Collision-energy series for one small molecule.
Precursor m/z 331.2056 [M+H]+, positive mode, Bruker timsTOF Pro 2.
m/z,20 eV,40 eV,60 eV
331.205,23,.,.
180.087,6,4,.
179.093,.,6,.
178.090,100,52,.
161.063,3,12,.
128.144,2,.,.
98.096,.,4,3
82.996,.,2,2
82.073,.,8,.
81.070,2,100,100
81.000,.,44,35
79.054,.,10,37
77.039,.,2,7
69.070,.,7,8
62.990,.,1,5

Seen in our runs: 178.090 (C7H16NO2S+) tops the low-energy scan, 81.070 (C6H9+) tops the high-energy scan.
{"formula": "C16H30N2O3S", "name": "3-(3,4-dimethylcyclohexyl)-1-[(1s,4s)-4-methanesulfonylcyclohexyl]urea", "smiles": "CC1CCC(NC(=O)NC2CCC(S(C)(=O)=O)CC2)CC1C"}
